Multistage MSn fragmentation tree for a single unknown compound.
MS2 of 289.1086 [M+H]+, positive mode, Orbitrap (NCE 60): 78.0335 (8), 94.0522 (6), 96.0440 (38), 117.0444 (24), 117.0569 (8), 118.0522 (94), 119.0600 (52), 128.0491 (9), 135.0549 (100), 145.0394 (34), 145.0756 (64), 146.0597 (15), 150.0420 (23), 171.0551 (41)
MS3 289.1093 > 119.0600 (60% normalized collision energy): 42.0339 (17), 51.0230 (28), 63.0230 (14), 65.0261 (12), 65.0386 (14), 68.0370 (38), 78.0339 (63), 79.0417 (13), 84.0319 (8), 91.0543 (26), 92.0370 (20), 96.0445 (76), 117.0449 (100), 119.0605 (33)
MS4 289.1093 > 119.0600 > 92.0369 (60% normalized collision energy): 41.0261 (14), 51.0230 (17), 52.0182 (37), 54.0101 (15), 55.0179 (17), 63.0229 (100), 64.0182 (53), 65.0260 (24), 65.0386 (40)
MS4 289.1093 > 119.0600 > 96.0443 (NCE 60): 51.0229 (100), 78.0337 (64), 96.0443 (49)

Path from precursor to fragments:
C17H13N4O+ -(C10H6N2O)-> C7H7N2+ -(C2H3)-> C5H4N2+
Assigned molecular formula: C17H12N4O. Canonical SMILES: O=C(Nc1cnc2ccccc2c1)c1ccc2nccn2c1. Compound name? N-(quinolin-3-yl)imidazo[1,2-a]pyridine-6-carboxamide.
